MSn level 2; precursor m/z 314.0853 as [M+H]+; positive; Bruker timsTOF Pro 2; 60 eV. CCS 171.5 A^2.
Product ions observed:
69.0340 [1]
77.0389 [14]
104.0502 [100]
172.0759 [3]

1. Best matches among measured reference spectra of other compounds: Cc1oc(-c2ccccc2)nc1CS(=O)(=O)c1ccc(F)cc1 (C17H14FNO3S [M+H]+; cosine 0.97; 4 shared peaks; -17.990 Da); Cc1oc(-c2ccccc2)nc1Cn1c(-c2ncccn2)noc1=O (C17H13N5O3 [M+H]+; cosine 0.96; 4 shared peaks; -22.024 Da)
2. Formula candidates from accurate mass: C17H15NO3S (+2.4 ppm), C11H17F2NO5S (-4.9 ppm), C11H16N5O2PS (+5.7 ppm), C10H15F3N3O3P (-7.3 ppm); 52 CHNOPSFCl formulas within 10 ppm
3. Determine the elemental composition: C17H15NO3S
4. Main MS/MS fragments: 77.0389 C6H5+
5. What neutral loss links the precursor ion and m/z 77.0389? C11H11NO3S
6. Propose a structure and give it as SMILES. Cc1oc(-c2ccccc2)nc1CS(=O)(=O)c1ccccc1
